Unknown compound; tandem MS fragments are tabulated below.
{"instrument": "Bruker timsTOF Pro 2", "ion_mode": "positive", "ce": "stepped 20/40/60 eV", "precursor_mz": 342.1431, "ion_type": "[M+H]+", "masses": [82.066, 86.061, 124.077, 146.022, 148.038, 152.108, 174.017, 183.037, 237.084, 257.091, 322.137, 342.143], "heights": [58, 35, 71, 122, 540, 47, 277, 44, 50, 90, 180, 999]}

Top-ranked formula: C16H18F3N3O2. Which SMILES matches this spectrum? O=C(c1ccncc1C(F)(F)F)N1CCC(N2CCCC2=O)CC1. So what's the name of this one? 1-{1-[3-(trifluoromethyl)pyridine-4-carbonyl]piperidin-4-yl}pyrrolidin-2-one.
